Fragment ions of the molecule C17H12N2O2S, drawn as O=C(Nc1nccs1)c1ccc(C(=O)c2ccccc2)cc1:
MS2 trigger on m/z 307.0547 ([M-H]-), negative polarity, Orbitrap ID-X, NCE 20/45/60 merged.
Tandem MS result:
major (> 30 %)	307.0545 [C17H11N2O2S-],249.0664
moderate (5–30 %)	97.9939 [C3H2N2S-]
minor (≤ 5 %)	57.9751,65.0139,41.9980 [CNO-]
